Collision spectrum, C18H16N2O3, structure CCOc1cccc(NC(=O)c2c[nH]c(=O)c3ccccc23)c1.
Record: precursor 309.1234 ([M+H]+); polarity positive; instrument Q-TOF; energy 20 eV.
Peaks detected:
110.061/0.03
131.108/0.05
138.092/0.63
146.059/0.09
164.071/0.04
172.040/0.52
281.088/0.09
309.124/1.00
